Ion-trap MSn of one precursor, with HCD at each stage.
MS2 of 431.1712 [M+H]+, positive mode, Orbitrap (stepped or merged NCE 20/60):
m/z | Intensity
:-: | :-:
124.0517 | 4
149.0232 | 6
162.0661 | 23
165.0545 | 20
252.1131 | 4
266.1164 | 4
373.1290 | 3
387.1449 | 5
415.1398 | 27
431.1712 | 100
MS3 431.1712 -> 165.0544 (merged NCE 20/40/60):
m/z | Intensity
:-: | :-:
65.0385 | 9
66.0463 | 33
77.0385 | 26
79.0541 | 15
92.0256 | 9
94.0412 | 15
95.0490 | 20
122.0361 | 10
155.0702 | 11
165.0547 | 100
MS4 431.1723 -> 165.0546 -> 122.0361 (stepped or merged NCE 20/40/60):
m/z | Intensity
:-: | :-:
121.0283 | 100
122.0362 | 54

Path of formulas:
C24H23N4O4+ -(C15H14N4O)-> C9H9O3+ -(C2H3O)-> C7H6O2+
Identify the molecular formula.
C24H22N4O4
Please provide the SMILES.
COc1ccc(C(=O)Nc2ccc(-n3c(C)nc4ncccc4c3=O)cc2C)cc1OC
